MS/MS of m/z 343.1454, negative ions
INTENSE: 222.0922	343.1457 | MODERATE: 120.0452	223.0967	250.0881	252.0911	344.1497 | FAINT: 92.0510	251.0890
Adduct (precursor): [M-H]-
Anyone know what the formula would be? C22H20N2O2
Main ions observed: 252.0911 C15H12N2O2-; 250.0881 C16H12NO2-; 222.0922 C15H12NO-; 120.0452 C7H6NO-
Proposed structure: O=C(NC(Cc1ccccc1)C(=O)Nc1ccccc1)c1ccccc1
Title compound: N,3-diphenyl-2-(phenylformamido)propanamide
Instrument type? Bruker timsTOF Pro 2
Which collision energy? 20 eV
CCS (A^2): 185.7
